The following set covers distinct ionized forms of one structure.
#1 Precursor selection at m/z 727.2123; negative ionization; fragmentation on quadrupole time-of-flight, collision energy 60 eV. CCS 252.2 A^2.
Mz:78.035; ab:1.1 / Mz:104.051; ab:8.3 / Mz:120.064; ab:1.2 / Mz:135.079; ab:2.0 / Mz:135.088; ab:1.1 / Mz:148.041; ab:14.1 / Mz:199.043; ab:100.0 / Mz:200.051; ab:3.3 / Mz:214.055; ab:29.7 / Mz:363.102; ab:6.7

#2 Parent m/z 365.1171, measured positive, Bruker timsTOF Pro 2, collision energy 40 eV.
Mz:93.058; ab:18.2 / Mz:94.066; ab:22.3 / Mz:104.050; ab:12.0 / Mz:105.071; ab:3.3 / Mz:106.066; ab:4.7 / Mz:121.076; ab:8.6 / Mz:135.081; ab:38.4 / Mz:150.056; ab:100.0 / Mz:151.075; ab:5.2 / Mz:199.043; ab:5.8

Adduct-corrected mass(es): 364.1098 from 727.2123 as [2M-H]-; 364.1098 from 365.1171 as [M+H]+.
Determine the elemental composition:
C17H20N2O5S
Label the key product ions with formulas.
from the [M+H]+ precursor, 150.056 C8H8NO2+, 135.081 C9H11O+, 104.050 C7H6N+, 94.066 C6H8N+, 93.058 C6H7N+
Structure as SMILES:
COc1cc(C)c(S(=O)(=O)NC(Cc2ccncc2)C(=O)O)cc1C
